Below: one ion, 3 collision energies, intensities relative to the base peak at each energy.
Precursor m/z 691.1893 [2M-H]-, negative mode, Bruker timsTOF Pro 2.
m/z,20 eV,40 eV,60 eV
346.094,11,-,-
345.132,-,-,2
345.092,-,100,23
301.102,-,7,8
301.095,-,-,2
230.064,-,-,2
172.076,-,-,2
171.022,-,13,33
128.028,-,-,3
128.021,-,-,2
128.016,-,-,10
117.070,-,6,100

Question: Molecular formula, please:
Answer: C17H18N2O4S
Question: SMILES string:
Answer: COCc1nc(C(=O)N2CC(C(=O)O)C(c3ccccc3)C2)cs1
